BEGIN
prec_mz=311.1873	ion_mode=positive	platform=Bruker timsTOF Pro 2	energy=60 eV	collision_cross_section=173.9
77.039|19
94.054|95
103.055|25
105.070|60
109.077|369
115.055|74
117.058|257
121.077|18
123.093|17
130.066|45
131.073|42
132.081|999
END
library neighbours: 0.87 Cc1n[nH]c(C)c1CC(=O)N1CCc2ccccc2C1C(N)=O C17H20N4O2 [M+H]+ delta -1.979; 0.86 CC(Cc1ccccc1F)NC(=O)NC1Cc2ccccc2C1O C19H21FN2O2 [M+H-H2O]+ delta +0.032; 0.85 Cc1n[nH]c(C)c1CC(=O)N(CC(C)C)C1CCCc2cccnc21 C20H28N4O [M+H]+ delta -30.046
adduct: [M+H]+
formula: C18H22N4O
precursor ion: C18H23N4O+
fragments: 132.081 C9H10N+; 117.058 C8H7N+; 109.077 C6H9N2+
rdbe: 10
smiles: N1(C(=O)C(C)N2CCc3c(ncn3C)C2)CCc2ccccc21
